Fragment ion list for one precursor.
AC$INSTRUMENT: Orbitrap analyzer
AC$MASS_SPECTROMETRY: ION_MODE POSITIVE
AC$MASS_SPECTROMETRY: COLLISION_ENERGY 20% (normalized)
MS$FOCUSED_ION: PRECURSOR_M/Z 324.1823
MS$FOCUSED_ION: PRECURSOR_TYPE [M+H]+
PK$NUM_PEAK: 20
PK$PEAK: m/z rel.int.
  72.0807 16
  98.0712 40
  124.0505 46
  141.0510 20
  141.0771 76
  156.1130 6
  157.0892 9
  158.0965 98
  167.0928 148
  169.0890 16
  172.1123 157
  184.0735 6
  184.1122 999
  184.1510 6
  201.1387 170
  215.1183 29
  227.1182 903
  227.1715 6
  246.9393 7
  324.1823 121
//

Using [M+H]+, the arithmetic 324.1823 - 1.0073 gives 323.1750 Da for M.
5 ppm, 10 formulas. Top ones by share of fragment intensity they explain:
C10H23ClFN9 +0.4 ppm, 87%
C18H21N5O +1.3 ppm, 98%
C15H22FN5O2 -2.3 ppm, 65%
C16H26N3O2P -3.8 ppm, 57%
Flag: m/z 141.0771 has no C10H23ClFN9-derived formula; C18H21N5O gives C5H9N4O+.
Best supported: C18H21N5O, mass error +1.3 ppm, RDBE 11.
Explaining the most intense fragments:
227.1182 C14H15N2O+, loss of C4H7N3
201.1387 C13H17N2+, loss of C5H5N3O
184.1122 C13H14N+, loss of C5H8N4O
172.1123 C12H14N+, loss of C6H8N4O
167.0928 C7H11N4O+, loss of C11H11N
158.0965 C11H12N+, loss of C7H10N4O
141.0771 C5H9N4O+, loss of C13H13N
124.0505 C5H6N3O+, loss of C13H16N2
98.0712 C4H8N3+, loss of C14H14N2O
Pieces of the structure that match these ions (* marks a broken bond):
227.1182 *C(=O)N1CCC2(CC1)C(C)=Nc1ccccc12
201.1387 *N1CCC2(CC1)C(C)=Nc1ccccc12
184.1122 *CCC1(CC*)C(C)=Nc2ccccc21
141.0771 *N(*)C(=O)Nc1cnn(C)c1
The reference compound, CC1=Nc2ccccc2C12CCN(C(=O)Nc1cnn(C)c1)CC2, has the formula C18H21N5O.
